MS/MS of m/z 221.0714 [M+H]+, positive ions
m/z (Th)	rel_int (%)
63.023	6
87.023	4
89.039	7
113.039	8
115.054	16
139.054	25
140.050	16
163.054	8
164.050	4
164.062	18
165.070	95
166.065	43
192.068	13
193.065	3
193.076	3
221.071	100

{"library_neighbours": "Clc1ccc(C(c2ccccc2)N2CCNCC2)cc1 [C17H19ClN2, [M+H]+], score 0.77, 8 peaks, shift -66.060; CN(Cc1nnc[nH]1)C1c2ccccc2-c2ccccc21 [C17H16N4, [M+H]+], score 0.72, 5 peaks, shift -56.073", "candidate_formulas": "C8H13ClF4 (-0.3 ppm), C6H10ClFN6 (+0.8 ppm), C14H8N2O (+2.1 ppm), C11H9FN2O2 (-3.1 ppm)", "formula": "C14H8N2O", "fragments": "192.068 C13H8N2+, 89.039 C7H5+, 87.023 C7H3+", "class": "Anthracenes", "groups": "ketone; benzene ring; pyrazole", "smiles": "O=C1c2ccccc2-c2n[nH]c3cccc1c23", "name": "pyrazolanthrone", "instrument": "Orbitrap ID-X, MSn scans merged into one pseudo-MS2", "collision_energy": "NCE 20/40/60 merged"}
